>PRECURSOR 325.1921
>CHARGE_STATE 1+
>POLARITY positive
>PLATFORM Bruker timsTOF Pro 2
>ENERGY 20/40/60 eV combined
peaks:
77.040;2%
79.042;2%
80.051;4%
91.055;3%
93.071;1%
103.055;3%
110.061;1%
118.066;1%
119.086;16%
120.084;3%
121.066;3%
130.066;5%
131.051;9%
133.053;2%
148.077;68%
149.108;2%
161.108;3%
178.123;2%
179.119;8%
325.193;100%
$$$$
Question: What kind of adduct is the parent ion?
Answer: [M+H]+
Question: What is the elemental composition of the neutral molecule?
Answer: C20H24N2O2
Question: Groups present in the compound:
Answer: amide; benzene ring; pyridine
Question: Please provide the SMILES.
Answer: c1(C2OCCC2N(C)C(=O)Cc2c(C)cccc2C)cccnc1
